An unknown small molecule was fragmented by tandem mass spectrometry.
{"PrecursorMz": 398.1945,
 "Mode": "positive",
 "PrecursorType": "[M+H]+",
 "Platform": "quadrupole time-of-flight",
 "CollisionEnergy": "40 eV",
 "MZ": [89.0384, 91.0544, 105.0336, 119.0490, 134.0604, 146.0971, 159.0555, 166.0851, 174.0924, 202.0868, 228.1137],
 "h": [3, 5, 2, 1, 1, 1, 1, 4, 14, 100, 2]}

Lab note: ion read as [M+H]+, so M = 398.1945 - 1.0073 = 397.1872 Da.
73 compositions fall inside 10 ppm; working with C19H23N7O3 (+2.5 ppm; RDBE 12).
Which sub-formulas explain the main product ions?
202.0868 C12H12NO2+, loss of C7H12N6O
174.0924 C11H12NO+, loss of C8H12N6O2
91.0544 C7H7+, loss of C12H17N7O3; benzyl/tropylium
What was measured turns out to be O=C(Cn1cnnn1)N1CCN(C(=O)c2ccc(CN3CCCC3=O)cc2)CC1, i.e. C19H23N7O3.
